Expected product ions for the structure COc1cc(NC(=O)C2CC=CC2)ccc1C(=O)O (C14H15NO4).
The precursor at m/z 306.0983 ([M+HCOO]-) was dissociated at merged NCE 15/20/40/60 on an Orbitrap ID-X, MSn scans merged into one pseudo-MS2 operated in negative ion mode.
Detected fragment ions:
**Abundant, > 30 %** 134.025	260.092
**Less abundant, 5–30 %** 41.998	107.038	122.061	151.027	178.014	216.103
